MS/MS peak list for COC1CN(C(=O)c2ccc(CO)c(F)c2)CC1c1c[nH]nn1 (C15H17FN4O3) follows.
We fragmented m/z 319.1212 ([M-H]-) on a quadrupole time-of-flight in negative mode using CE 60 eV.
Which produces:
# Intermediate, 5-30%
105.047; 75.023 [C6H3-]; 133.039 [C7H5N2O-]; 133.044; 90.036; 78.035 [C5H4N-]; 118.042 [C6H4N3-]; 67.031 [C3H3N2-]; 182.060; 104.048; 247.083; 195.060; 195.086; 107.050 [C7H7O-]; 78.036; 90.033; 192.048 [C10H7FNO2-]; 195.056
# Dominant, 30-100%
105.035; 94.040 [C4H4N3-]
Ion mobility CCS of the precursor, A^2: 180.1
